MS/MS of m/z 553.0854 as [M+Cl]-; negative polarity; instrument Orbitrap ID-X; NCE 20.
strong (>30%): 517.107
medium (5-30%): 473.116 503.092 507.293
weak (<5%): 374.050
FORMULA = C27H20ClFN4O4
PRECURSOR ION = C27H20Cl2FN4O4-
CLASS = Organoheterocyclic compounds / Benzazepines
SMILES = COc1cc(Nc2ncc3c(n2)-c2ccc(Cl)cc2C(c2c(F)cccc2OC)=NC3)ccc1C(=O)O
NAME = Alisertib
